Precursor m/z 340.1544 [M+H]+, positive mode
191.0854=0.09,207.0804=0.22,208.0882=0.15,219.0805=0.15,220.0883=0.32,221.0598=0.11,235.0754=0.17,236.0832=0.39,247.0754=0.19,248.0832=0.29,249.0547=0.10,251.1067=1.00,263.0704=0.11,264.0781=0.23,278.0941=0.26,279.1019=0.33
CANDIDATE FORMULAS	C20H21NO4 (+0.2 ppm), C10H19F2N7O4 (+1.4 ppm), C21H17N5 (-3.8 ppm), C21H22FNS (+4.2 ppm), C13H18FN7O3 (+4.7 ppm); 23 CHNOPSFCl formulas within 5 ppm
FORMULA	C20H21NO4
GROUPS	methoxy, tertiary amine, benzene ring
SMILES	c12cc3c4c(c1OCO2)-c1cc(OC)c(OC)cc1CC4N(C)CC3
NAME	L-dicentrine
INSTRUMENT	Orbitrap ID-X
COLLISION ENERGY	NCE 60
